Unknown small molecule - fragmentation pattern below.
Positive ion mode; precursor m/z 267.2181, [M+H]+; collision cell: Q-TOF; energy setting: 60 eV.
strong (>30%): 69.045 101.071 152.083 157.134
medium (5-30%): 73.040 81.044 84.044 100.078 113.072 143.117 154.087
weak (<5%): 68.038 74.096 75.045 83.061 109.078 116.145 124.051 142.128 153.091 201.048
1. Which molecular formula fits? C14H26N4O
2. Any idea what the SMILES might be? CC(C)CN(C(=O)NCCCn1ccnc1)C(C)C
